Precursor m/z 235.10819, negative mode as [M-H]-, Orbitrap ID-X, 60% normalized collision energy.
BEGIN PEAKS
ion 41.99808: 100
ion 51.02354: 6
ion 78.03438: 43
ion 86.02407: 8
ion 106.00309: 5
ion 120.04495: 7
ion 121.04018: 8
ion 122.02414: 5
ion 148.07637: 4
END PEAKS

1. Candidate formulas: C7H17ClN6O (+1.0 ppm), C6H17N6O2P (+1.7 ppm), C12H16N2O3 (-2.7 ppm); 5 CHNOPSFCl formulas within 5 ppm
2. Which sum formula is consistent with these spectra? C12H16N2O3
3. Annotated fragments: 121.04018 C6H5N2O-, 120.04495 C7H6NO-, 86.02407 C3H4NO2-, 78.03438 C5H4N-, 41.99808 CNO-
4. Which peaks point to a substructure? 41.99808 = cyanate
5. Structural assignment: CC(C)C(C)(NC(=O)c1cccnc1)C(=O)O
